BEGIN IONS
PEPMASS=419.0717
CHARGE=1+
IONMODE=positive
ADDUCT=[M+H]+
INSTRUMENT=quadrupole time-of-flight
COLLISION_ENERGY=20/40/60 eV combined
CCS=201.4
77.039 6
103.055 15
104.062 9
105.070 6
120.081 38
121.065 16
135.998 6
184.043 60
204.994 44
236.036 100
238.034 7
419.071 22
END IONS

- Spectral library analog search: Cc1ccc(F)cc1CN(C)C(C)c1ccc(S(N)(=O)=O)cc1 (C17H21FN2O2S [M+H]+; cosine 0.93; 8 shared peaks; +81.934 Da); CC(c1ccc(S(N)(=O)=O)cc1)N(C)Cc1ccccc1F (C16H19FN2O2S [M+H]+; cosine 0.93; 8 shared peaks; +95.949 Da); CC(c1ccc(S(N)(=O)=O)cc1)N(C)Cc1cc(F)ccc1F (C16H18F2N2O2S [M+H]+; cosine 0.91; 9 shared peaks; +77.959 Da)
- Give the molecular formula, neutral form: C17H17F3N2O3S2
- Assigned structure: CC(c1ccc(S(N)(=O)=O)cc1)N(C)C(=O)c1ccc(SC(F)(F)F)cc1
- Name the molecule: N-methyl-N-[1-(4-sulfamoylphenyl)ethyl]-4-[(trifluoromethyl)sulfanyl]benzamide
